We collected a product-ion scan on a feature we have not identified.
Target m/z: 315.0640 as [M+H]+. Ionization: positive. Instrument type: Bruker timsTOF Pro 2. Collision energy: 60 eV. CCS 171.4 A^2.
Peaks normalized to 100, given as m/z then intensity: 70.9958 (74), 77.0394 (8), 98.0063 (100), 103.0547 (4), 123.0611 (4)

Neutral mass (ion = [M+H]+): 315.0640 - 1.0073 = 314.0567 Da.
80 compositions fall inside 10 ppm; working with C13H15FN2O2S2 (+2.6 ppm; RDBE 7).
Diagnostic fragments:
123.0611 C8H8F+, loss of C5H8N2O2S2
103.0547 C8H7+, loss of C5H9FN2O2S2
98.0063 C4H4NS+, loss of C9H12FNO2S
Matched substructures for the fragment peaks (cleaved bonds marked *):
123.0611 *c1cc(C)c(F)c(C)c1
103.0547 *c1cc(C)c(*)c(C)c1
98.0063 *Cc1cscn1
Answer: C13H15FN2O2S2, s1cnc(CN(C)S(=O)(=O)c2cc(C)c(F)c(C)c2)c1
